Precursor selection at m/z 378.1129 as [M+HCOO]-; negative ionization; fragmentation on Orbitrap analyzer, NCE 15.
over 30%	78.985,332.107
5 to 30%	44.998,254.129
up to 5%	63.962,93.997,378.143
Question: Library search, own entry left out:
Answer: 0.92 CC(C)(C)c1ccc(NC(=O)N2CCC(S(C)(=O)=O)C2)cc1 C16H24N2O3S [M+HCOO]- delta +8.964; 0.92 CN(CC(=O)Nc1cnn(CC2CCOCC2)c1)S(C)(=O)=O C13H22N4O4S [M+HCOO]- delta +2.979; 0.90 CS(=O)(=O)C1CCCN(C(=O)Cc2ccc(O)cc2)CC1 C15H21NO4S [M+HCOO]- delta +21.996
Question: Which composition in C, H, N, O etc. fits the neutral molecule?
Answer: C16H19N3O3S
Question: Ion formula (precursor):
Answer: C17H20N3O5S-
Question: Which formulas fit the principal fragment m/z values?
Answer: 332.107 C16H18N3O3S-, 254.129 C15H16N3O-, 78.985 CH3O2S-
Question: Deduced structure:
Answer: Cc1ccc(N(CC(=O)NCc2ccncc2)S(C)(=O)=O)cc1
